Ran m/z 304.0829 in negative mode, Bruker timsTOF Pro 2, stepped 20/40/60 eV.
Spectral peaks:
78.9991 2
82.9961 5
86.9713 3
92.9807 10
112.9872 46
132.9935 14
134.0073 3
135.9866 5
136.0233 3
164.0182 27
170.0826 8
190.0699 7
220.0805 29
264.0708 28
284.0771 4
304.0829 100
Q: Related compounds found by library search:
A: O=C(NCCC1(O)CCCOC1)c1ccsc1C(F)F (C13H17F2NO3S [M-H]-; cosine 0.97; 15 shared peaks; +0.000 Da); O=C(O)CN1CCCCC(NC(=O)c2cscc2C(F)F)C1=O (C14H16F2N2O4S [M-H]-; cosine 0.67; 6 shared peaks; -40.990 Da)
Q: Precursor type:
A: [M-H]-
Q: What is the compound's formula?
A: C13H17F2NO3S
Q: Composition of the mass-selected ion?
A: C13H16F2NO3S-
Q: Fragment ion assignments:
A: 264.0708 C13H14NO3S-; 220.0805 C12H14NOS-; 112.9872 C5H2FS-
Q: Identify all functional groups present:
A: amide, alcohol, thiophene
Q: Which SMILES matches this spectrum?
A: C1CC(O)(CCNC(=O)c2ccsc2C(F)F)CCO1
